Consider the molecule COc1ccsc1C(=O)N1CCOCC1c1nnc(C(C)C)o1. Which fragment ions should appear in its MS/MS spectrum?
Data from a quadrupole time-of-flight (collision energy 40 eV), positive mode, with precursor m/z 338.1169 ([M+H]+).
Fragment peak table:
125.9775 | 10
141.0011 | 100 (C6H5O2S+)
142.9973 | 5
CCS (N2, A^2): 176.9
